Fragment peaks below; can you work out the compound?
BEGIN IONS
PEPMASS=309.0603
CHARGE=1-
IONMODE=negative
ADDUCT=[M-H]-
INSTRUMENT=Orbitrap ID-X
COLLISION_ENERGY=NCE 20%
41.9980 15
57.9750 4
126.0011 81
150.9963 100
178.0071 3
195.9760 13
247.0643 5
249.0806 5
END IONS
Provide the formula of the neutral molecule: C11H14N6OS2. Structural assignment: CCCCn1nnc(NC(=S)NC(=O)c2cccs2)n1.
